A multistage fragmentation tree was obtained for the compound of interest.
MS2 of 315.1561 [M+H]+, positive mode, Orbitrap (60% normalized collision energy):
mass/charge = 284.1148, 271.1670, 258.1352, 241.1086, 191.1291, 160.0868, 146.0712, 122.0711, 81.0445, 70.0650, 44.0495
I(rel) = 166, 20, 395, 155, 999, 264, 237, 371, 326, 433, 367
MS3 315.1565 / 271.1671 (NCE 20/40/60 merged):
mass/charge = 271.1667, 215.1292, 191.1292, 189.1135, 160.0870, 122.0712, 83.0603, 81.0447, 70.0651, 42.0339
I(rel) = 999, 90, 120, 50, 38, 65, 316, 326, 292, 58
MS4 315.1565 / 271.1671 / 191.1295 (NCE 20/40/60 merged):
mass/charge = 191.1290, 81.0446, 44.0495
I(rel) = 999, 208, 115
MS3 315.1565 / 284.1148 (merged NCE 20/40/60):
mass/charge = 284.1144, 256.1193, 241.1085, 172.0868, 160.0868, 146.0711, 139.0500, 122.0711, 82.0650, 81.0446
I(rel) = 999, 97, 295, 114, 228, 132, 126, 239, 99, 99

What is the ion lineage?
C15H19N6O2+, minus CO2 gives C14H19N6+, minus C4H4N2 gives C10H15N4+
C15H19N6O2+, minus CH5N gives C14H14N5O2+
Formula	C15H18N6O2
Smiles	n1cnccc1N1CC2CN(c3cc(=O)n(C)c(=O)[nH]3)CC2C1
